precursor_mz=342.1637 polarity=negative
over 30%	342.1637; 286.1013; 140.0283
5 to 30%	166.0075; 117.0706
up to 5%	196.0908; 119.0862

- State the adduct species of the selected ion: [M-H]-
- Top-ranked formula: C19H25N3OS
- Peak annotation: 286.1013 C15H16N3OS-, 196.0908 C9H14N3S-, 166.0075 C6H4N3OS-, 140.0283 C5H6N3S-, 117.0706 C9H9-
- Precursor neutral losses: C4H8 (butene) to 286.1013
- Inferred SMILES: n1(C(C)(C)C)nc2c(c1NC(=O)C(CC)c1ccccc1)CSC2
- MS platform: Orbitrap ID-X
- Collision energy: NCE 45
